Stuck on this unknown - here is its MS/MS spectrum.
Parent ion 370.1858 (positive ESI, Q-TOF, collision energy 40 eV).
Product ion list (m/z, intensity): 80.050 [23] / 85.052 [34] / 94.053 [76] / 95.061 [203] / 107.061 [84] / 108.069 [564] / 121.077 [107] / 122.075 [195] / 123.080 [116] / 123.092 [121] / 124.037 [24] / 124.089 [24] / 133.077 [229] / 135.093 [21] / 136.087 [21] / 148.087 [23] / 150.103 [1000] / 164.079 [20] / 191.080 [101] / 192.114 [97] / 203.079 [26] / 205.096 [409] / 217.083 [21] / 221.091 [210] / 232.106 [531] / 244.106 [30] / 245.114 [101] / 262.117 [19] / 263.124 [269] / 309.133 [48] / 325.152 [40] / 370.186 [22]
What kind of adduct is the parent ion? [M+H]+
Anyone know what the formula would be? C17H22F3N5O
Proposed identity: 3-[3,5-dimethyl-1-(2,2,2-trifluoroethyl)-1H-pyrazol-4-yl]-4-[(4-methylpyrimidin-2-yl)methyl]morpholine
Structure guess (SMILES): Cc1ccnc(CN2CCOCC2c2c(C)nn(CC(F)(F)F)c2C)n1
